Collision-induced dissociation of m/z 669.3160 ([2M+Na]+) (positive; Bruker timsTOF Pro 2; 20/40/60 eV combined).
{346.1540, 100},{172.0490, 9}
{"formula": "C19H21N3O2", "fragments": "172.0490 C7H7N3NaO+", "rdbe": "11", "smiles": "Cc1ccc(C(=O)N2CC3(CCOCC3)C2c2ccccc2)nn1"}
